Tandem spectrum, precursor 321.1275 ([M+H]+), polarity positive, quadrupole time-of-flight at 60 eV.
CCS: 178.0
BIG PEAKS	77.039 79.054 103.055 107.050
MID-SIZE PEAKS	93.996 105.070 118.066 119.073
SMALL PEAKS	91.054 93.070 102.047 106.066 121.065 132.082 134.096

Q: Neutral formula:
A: C16H20N2O3S
Q: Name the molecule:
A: 3-(1-{[(3-hydroxyphenyl)methyl]amino}ethyl)-N-methylbenzene-1-sulfonamide
Q: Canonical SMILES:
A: CNS(=O)(=O)c1cccc(C(C)NCc2cccc(O)c2)c1
